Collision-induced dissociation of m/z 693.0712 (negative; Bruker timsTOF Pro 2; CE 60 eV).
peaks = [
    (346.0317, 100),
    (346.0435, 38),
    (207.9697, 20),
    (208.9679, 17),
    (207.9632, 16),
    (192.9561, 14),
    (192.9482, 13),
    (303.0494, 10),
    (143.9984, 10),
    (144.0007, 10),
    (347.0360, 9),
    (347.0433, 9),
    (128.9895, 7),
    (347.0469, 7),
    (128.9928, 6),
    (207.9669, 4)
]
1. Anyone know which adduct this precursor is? [2M-H]-
2. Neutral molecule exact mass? 347.0394
3. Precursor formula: C28H29Cl2F2N2O8S2-
4. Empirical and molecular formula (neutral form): C14H15ClFNO4S
5. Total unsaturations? 7
6. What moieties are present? carboxylic acid, sulfonamide, benzene ring, piperidine, aryl fluoride, aryl chloride
7. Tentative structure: O=C(O)C1CC12CCN(S(=O)(=O)c1cc(F)ccc1Cl)CC2
8. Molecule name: 6-(2-chloro-5-fluorobenzenesulfonyl)-6-azaspiro[2.5]octane-1-carboxylic acid
